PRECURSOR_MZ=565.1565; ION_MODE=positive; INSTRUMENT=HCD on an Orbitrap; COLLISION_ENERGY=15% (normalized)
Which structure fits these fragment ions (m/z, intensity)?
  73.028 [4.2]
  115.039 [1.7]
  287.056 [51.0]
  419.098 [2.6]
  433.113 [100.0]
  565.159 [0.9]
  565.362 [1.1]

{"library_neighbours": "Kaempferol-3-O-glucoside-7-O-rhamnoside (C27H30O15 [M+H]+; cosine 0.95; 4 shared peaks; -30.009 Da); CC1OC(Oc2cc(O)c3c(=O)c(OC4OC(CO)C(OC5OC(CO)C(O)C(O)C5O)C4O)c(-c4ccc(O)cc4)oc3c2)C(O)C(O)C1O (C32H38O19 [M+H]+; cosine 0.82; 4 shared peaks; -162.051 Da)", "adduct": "[M+H]+", "formula": "C26H28O14", "fragments": "433.113 C21H21O10+; 287.056 C15H11O6+; 73.028 C3H5O2+", "class": "Flavonoids / Flavonoid glycosides", "np_class": "Shikimates and Phenylpropanoids / Flavonoids / Flavonols", "smiles": "CC1OC(Oc2cc(O)c3c(=O)c(OC4OCC(O)C(O)C4O)c(-c4ccc(O)cc4)oc3c2)C(O)C(O)C1O", "name": "Kaenpferol 3-xyloside 7-rhamnoside", "main_family": "Fabaceae"}
